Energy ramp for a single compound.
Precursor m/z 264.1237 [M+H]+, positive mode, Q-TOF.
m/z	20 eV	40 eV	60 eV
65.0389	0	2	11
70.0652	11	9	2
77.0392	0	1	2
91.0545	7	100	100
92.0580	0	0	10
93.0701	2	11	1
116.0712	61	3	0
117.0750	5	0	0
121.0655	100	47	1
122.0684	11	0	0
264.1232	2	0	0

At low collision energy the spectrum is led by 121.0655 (C8H9O+); at high energy, 91.0545 (C7H7+) takes over.
Provide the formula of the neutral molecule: C14H17NO4. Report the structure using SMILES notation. COc1ccccc1CC(=O)N(CC(=O)O)C1CC1.
